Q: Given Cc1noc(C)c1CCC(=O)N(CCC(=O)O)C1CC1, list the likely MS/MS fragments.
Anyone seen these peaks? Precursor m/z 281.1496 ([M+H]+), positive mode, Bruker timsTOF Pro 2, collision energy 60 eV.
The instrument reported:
68.0500/0.232 C4H6N+
70.0656/0.367 C4H8N+
77.0388/0.072
80.0496/0.137 C5H6N+
82.0660/1.000 C5H8N+
84.0434/0.100 C4H6NO+
92.0508/0.089 C6H6N+
94.0663/0.077 C6H8N+
96.0816/0.098 C6H10N+
107.0498/0.166 C7H7O+
108.0442/0.066 C6H6NO+
110.0606/0.555 C6H8NO+
135.0440/0.074 C8H7O2+
149.0703/0.086 C8H9N2O+
152.0725/0.128 C8H10NO2+
